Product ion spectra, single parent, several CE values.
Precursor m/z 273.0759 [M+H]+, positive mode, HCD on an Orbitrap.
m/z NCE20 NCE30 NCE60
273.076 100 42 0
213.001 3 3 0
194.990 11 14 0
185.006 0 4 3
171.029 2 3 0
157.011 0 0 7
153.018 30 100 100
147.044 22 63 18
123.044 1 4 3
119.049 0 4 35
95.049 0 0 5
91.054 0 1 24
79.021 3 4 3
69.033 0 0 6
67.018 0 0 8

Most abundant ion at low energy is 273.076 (C15H13O5+); at high energy it is 153.018 (C7H5O4+).
Fragments: 153.018 C7H5O4+; 147.044 C9H7O2+; 119.049 C8H7O+; 91.054 C7H7+
Formula: C15H12O5
Class: Linear 1,3-diarylpropanoids
Smiles: O=C(C=Cc1ccc(O)cc1)c1c(O)cc(O)cc1O
Name: naringenin chalcone
Reported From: Streptomyces venezuelae, Salvia xalapensis, Salvia leucantha, among others
